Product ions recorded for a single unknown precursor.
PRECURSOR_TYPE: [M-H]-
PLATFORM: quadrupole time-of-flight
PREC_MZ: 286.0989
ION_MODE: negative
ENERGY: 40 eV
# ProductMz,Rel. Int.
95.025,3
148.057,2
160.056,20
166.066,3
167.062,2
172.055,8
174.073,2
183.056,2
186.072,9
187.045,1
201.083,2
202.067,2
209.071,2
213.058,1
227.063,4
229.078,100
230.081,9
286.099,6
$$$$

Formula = C15H14FN3O2
Smiles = CNC(=O)c1cnc(C=Cc2ccc(F)c(C)c2)[nH]c1=O
